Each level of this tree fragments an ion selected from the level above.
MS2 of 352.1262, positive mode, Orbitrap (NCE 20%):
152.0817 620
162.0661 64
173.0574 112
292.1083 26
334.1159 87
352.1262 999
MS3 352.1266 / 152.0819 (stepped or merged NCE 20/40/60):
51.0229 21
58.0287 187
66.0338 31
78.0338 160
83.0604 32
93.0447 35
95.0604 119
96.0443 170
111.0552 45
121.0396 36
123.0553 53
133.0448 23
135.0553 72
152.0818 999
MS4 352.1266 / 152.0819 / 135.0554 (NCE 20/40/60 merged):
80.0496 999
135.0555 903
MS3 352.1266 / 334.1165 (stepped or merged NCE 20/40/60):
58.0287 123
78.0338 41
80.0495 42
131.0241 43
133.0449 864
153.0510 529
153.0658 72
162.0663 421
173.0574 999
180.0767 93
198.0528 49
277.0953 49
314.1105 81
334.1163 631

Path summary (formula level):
C17H17F3N3O2+, minus C10H7F3O gives C7H10N3O+, minus H3N gives C7H7N2O+
C17H17F3N3O2+, minus H2O gives C17H15F3N3O+
1. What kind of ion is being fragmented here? [M+H]+
2. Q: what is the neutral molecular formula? C17H16F3N3O2
3. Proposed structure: c1cc(C(F)(F)F)ccc1C(C)C(=O)Nc1ccc(C(=O)NC)cn1
